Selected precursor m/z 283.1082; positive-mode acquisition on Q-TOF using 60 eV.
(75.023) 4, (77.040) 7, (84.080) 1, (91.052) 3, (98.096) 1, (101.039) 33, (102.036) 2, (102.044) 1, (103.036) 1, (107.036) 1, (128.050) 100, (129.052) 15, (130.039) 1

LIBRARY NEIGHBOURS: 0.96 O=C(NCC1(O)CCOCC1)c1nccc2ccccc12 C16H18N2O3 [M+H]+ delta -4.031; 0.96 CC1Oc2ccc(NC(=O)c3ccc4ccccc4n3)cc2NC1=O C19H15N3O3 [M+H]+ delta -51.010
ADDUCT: [M+H-NH3]+
NEUTRAL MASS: 299.1270
CANDIDATE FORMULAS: C16H17N3O3 (+1.6 ppm), C13H21ClF3NO (+3.7 ppm), C11H23FNO5P (-7.7 ppm), C11H23F2N3S2 (-8.9 ppm); 32 CHNOPSFCl formulas within 10 ppm
FORMULA: C16H17N3O3
FRAGMENTS: 128.050 C9H6N+; 77.040 C6H5+
DIAGNOSTIC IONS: 77.040 = phenyl
SMILES: C(=O)(c1nccc2ccccc12)N1CC(OC)CC1C(N)=O
NAME: (2S,4S)-1-(isoquinoline-1-carbonyl)-4-methoxypyrrolidine-2-carboxamide
